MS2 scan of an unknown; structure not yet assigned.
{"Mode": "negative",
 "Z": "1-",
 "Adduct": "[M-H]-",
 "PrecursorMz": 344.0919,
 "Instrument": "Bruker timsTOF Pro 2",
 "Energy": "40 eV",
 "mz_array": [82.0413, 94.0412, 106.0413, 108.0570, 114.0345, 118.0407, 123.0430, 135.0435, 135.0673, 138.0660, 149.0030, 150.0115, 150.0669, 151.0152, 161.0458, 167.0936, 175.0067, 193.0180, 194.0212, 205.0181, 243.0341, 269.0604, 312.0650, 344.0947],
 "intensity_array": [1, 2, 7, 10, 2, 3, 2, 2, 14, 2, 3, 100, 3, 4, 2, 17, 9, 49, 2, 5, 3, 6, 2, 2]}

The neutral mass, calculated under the [M-H]- assumption, is 344.0919 + 1.0073 = 345.0992 Da.
Mass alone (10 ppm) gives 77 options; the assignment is C16H16ClN5O2, error -0.2 ppm, RDBE 11.
Peak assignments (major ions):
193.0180 C9H6ClN2O-, loss of C7H9N3O
167.0936 C7H11N4O-, loss of C9H4ClNO
150.0115 C8H5ClN-, loss of C8H10N4O2
135.0673 C6H7N4-, loss of C10H8ClNO2
108.0570 C5H6N3-, loss of C11H9ClN2O2
Output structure C1C(OC)CN(C(=O)c2cc3ccc(Cl)cc3[nH]2)C1c1ncn[nH]1, formula C16H16ClN5O2.
